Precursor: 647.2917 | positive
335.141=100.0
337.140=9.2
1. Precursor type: [2M+Na]+
2. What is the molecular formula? C15H24N2O3S
3. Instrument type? Bruker timsTOF Pro 2
4. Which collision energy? 20 eV
5. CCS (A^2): 241.5
